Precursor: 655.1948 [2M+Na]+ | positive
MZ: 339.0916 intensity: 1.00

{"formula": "C17H14F2N2O2", "fragments": "339.0916 C17H14F2N2NaO2+", "instrument": "Bruker timsTOF Pro 2", "collision_energy": "40 eV", "ccs": "232.7"}
